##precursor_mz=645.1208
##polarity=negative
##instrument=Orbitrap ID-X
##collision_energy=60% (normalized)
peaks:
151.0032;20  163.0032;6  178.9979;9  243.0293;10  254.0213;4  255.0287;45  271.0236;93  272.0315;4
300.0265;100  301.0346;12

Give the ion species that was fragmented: [M+Cl]-. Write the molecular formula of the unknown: C27H30O16. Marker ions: 151.0032 = flavonoid A-ring RDA ion (1,3A-). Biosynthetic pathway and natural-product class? Shikimates and Phenylpropanoids; Flavonoids. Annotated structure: CC1OC(OCC2OC(Oc3c(-c4ccc(O)c(O)c4)oc4cc(O)cc(O)c4c3=O)C(O)C(O)C2O)C(O)C(O)C1O. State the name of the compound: RUTIN. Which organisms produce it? Hypericum perforatum, Styphnolobium japonicum, Vitis vinifera and 667 more.
